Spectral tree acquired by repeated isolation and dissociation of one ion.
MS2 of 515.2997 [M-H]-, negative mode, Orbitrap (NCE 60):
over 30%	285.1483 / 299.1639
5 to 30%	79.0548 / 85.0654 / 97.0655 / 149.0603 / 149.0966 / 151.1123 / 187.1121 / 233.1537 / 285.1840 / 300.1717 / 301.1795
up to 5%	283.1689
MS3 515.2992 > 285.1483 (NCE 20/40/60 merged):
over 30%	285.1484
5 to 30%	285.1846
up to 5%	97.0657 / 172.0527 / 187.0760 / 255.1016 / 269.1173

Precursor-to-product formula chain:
C30H43O7- -(C12H22O4)-> C18H21O3-
Top-ranked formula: C30H44O7. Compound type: Prenol lipids / Triterpenoids. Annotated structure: CC(CC(=O)CC(C)C1CC(O)C2(C)C3=C(C(=O)CC12C)C1(C)CCC(=O)C(C)(C)C1CC3O)C(=O)O. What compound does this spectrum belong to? Ganoderic acid A.
